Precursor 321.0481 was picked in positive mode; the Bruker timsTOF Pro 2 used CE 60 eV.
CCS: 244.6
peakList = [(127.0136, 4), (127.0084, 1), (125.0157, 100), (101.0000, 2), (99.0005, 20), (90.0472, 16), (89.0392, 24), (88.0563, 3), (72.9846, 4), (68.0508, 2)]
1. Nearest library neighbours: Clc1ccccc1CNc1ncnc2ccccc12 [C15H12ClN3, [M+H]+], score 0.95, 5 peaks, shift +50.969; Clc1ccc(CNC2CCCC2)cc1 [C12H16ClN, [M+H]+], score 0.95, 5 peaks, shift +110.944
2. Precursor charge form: [M+H]+
3. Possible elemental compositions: C12H14ClFN2O3S (+3.3 ppm), C8H14ClFN2O8 (-4.5 ppm), C9H10ClFN6O4 (-8.7 ppm); 99 CHNOPSFCl formulas within 10 ppm
4. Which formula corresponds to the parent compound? C12H14ClFN2O3S
5. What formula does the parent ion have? C12H15ClFN2O3S+
6. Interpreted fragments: 125.0157 C7H6Cl+, 90.0472 C4H7FO+, 89.0392 C4H6FO+
7. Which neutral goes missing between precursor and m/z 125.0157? C5H9FN2O3S
8. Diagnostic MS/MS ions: 125.0157 = chlorobenzyl
9. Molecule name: (2S,4R)-1-(3-chloro-2-methylbenzenesulfonyl)-4-fluoropyrrolidine-2-carboxamide
10. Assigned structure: Cc1c(Cl)cccc1S(=O)(=O)N1CC(F)CC1C(N)=O
